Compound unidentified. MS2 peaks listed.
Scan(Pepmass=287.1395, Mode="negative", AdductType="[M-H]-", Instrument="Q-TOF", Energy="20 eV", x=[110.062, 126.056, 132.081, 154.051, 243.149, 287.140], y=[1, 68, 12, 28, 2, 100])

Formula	C16H20N2O3
Smiles	CC1Cc2ccccc2N1C(=O)CN1CCC(C(=O)O)C1
